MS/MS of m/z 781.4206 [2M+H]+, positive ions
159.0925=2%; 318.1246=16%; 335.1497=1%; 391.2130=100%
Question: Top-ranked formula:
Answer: C23H26N4O2
Question: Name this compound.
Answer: N-({3-[(butan-2-yl)carbamoyl]phenyl}methyl)-2-methyl-1-phenyl-1H-imidazole-5-carboxamide
Question: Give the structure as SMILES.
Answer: CCC(C)NC(=O)c1cccc(CNC(=O)c2cnc(C)n2-c2ccccc2)c1
Question: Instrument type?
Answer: Bruker timsTOF Pro 2
Question: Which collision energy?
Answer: stepped 20/40/60 eV
Question: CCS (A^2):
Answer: 286.5
